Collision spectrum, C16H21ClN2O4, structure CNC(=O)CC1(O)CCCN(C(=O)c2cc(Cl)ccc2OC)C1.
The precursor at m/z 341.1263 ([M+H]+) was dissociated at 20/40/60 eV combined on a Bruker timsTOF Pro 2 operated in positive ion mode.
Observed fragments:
m=169.0057 i=1.00 [C8H6ClO2+]
m=323.1165 i=0.18 [C16H20ClN2O3+]
m=125.9872 i=0.17 [C6H3ClO+]
m=111.0002 i=0.15 [C6H4Cl+]
m=341.1272 i=0.09 [C16H22ClN2O4+]
m=155.1184 i=0.08 [C8H15N2O+]
m=153.9820 i=0.06 [C7H3ClO2+]
m=96.0815 i=0.04 [C6H10N+]
m=77.0395 i=0.03 [C6H5+]
Collision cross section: 177.8
